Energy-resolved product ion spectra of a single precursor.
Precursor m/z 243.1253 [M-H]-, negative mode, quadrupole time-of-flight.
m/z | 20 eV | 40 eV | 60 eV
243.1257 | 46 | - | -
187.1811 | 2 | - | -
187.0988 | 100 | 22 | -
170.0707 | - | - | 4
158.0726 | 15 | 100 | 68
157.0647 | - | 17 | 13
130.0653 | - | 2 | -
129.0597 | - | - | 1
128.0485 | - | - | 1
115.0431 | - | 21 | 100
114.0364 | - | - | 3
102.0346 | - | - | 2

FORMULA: C13H16N4O
SMILES: C(Cc1nc(-c2ccccc2)n[nH]1)NC(=O)CC
NAME: N-[2-(3-phenyl-1H-1,2,4-triazol-5-yl)ethyl]propanamide
